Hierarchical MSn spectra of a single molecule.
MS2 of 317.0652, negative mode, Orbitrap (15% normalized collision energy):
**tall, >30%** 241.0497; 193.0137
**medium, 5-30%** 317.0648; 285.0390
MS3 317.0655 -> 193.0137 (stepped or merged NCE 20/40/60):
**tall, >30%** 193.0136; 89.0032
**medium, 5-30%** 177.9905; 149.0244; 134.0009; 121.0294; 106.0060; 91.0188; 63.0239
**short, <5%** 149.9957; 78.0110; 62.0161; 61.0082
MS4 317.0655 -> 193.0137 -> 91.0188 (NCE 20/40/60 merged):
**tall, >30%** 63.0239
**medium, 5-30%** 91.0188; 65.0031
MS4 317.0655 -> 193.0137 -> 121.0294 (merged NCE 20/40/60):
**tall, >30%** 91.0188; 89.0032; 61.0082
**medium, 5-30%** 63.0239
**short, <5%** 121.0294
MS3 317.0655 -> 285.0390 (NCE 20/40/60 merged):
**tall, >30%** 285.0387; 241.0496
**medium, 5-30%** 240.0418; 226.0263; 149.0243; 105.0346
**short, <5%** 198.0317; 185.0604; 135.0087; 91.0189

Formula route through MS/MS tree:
C16H13O7- -(C7H8O2)-> C9H5O5- -(C3H2O4)-> C6H3O-
C16H13O7- -(C7H8O2)-> C9H5O5- -(C2O3)-> C7H5O2-
C16H13O7- -(CH4O)-> C15H9O6-
Adduct	[M-H]-
Formula	C16H14O7
Smiles	C(=O)(c1c(O)cc(C)cc1O)c1c(O)cc(O)cc1C(=O)OC
Name	methyl 2-(2,6-dihydroxy-4-methylbenzoyl)-3,5-dihydroxybenzoate
